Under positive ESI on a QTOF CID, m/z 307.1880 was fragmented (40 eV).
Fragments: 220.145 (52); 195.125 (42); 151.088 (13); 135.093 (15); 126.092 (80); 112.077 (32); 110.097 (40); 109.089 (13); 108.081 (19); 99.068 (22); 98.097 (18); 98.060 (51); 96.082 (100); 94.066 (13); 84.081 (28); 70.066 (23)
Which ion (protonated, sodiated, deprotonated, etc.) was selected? [M+H]+
Monoisotopic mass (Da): 306.1804
Which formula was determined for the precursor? C14H23N6O2+
Write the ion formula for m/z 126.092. C7H12NO+
Do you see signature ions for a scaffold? 84.081 = tetrahydropyridinium (piperidine type)
So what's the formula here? C14H22N6O2
Rings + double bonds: 7
Deduced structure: CC(C)c1nc(CN2CCCC(O)(Cn3ccnn3)C2)no1
